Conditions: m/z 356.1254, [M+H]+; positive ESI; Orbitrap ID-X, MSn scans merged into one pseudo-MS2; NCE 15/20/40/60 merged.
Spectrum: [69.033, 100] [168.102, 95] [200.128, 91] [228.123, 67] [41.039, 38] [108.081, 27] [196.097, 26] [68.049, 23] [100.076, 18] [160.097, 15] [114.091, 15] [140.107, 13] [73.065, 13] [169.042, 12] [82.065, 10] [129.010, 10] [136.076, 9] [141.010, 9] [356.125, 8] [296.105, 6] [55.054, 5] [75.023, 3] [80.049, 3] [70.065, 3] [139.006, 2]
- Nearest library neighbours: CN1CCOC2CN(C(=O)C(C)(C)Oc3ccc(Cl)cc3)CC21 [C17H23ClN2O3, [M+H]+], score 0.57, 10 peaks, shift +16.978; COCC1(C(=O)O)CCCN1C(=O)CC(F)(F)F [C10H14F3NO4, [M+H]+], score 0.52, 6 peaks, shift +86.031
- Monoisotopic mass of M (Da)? 355.1187
- Write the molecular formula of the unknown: C17H22ClNO5
- Ion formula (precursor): C17H23ClNO5+
- Structure, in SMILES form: COC(=O)C1CC(OC)CN1C(=O)C(C)(C)Oc1ccc(Cl)cc1
